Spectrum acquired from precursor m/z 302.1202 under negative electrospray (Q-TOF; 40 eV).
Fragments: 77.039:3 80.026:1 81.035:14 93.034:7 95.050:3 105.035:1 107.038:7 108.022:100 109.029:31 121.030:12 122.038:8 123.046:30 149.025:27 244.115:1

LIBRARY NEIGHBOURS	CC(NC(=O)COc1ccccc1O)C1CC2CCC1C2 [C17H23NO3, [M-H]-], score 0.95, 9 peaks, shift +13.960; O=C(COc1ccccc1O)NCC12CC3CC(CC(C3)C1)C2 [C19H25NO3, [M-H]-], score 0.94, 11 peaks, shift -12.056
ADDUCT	[M-H]-
FORMULA	C17H18FNO3
FRAGMENTS	149.025 C8H5O3-, 123.046 C7H7O2-, 109.029 C6H5O2-, 108.022 C6H4O2-, 81.035 C5H5O-
SMILES	c1cccc(O)c1OCC(=O)NCCCc1cccc(F)c1
NAME	N-[3-(3-fluorophenyl)propyl]-2-(2-hydroxyphenoxy)acetamide
